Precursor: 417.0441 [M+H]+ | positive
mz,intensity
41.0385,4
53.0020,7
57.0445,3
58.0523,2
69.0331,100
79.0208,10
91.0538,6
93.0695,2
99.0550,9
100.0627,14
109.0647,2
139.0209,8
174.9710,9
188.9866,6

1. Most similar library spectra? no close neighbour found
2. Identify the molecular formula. C17H18Cl2N2O4S
3. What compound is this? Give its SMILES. Cc1ccc(S(=O)(=O)NNC(=O)CCCOc2ccc(Cl)cc2Cl)cc1
4. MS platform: Orbitrap ID-X
5. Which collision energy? NCE 60%
